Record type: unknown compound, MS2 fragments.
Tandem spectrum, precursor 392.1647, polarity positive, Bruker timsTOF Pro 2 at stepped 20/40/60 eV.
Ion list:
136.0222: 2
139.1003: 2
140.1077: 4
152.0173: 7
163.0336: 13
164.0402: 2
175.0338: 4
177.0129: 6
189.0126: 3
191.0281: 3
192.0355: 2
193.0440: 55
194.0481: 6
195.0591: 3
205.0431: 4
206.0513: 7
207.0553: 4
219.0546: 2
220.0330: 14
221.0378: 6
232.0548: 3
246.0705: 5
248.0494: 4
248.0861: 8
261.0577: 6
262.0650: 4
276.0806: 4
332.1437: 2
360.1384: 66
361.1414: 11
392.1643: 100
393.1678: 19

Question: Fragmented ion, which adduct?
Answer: [M+H]+
Question: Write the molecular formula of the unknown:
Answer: C19H25N3O4S
Question: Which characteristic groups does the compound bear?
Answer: amide, methoxy, morpholine, thiophene, pyrimidine
Question: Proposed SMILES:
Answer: COCc1nc(OC)c2c(C)c(C(=O)N3CCOC4(CCCC4)C3)sc2n1
